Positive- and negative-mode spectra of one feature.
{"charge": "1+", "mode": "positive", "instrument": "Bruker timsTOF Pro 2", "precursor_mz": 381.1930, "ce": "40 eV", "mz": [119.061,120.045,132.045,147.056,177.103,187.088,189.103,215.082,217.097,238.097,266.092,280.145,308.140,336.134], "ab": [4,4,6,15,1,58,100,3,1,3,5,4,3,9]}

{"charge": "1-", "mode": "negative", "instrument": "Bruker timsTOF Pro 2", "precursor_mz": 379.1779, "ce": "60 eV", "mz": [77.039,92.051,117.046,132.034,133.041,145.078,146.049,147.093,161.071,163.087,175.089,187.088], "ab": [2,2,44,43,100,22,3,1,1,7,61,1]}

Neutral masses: 380.1857 from 381.1930 as [M+H]+, 380.1852 from 379.1779 as [M-H]-.
Formula: C21H24N4O3
Fragments: from the [M+H]+ precursor, 336.134 C19H18N3O3+, 189.103 C11H13N2O+, 187.088 C11H11N2O+, 147.056 C8H7N2O+, 132.045 C8H6NO+
Smiles: CCCn1c(=O)n(CC(=O)Nc2cccc(C(=O)N(C)C)c2)c2ccccc21
